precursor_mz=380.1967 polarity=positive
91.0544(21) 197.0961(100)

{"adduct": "[M+H]+", "neutral_mass": "379.1896", "formula": "C22H25N3O3", "fragments": "197.0961 C14H13O+; 91.0544 C7H7+", "diagnostic_ions": "91.0544 = benzyl/tropylium", "name": "4-cyclopropyl-N-[(2-methoxyphenyl)(phenyl)methyl]-3-oxopiperazine-1-carboxamide", "smiles": "COc1ccccc1C(NC(=O)N1CCN(C2CC2)C(=O)C1)c1ccccc1", "instrument": "Orbitrap ID-X", "collision_energy": "NCE 20%"}
